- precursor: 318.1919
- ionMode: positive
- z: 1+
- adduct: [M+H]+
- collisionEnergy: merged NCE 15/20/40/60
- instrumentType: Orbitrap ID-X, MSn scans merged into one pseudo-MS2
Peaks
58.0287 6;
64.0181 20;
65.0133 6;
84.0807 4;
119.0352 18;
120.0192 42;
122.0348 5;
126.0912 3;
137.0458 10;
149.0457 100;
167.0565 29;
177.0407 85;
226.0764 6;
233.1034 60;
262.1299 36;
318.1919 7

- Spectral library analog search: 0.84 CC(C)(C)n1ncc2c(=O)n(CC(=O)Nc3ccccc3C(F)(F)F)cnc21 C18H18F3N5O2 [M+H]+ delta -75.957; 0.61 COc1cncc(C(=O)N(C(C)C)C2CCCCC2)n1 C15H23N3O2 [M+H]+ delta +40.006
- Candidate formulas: C16H31NOS2 (-0.3 ppm), C11H24ClN9 (+1.0 ppm), C16H23N5O2 (-1.7 ppm), C11H23F4N5O (+2.4 ppm); 8 CHNOPSFCl formulas within 5 ppm
- Write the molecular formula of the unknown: C16H23N5O2
- How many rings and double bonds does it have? 8
- SMILES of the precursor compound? CC(C)(C)n1ncc2c(=O)n(CC(=O)NC3CCCC3)cnc21
